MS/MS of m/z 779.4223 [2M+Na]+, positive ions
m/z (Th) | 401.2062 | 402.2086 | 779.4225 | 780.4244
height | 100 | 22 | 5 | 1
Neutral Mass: 378.2168
Formula: C21H26N6O
Instrument: Bruker timsTOF Pro 2
Collision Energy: 20/40/60 eV combined
Ccs: 274.5
